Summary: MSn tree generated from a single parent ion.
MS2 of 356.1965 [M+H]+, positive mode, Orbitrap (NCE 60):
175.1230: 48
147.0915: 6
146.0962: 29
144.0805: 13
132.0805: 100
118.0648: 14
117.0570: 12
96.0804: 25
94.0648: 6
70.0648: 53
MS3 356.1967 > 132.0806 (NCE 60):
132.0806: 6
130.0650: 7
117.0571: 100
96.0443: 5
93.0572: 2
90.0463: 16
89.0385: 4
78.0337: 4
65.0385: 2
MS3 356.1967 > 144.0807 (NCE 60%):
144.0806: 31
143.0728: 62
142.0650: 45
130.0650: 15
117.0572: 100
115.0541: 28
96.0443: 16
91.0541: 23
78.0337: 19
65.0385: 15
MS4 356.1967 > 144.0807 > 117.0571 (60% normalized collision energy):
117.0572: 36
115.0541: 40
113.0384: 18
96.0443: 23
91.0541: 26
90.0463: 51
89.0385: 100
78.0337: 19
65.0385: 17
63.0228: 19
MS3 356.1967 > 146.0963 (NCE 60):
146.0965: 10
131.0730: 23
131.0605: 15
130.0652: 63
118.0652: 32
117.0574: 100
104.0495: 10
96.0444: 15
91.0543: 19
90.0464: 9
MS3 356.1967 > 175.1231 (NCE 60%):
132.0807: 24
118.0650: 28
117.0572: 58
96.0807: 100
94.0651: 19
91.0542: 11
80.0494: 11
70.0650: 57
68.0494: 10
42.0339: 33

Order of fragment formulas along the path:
C20H26N3O3+ -(C11H16N2O3)-> C9H10N+
C20H26N3O3+ -(C10H16N2O3)-> C10H10N+ -(C2H3)-> C8H7N+
C20H26N3O3+ -(C10H14N2O3)-> C10H12N+
C20H26N3O3+ -(C9H11NO3)-> C11H15N2+
FORMULA: C20H25N3O3
SMILES: COc1ccc(NC(=O)CN2CCC(c3ccccn3)CC2)cc1OC
